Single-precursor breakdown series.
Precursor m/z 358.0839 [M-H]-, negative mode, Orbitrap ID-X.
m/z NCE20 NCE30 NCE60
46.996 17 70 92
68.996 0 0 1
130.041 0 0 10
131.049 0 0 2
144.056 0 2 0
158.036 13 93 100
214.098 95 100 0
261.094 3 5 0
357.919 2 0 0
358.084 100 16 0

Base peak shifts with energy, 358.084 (C15H15F3N3O2S-) first, then 158.036 (C8H4N3O-) at the top of the ramp.
fragments: 214.098 C12H12N3O-, 158.036 C8H4N3O-, 46.996 CH3S-
formula: C15H16F3N3O2S
smiles: CSCC(C)(C)C(=O)Nc1ccc(-c2noc(C(F)(F)F)n2)cc1
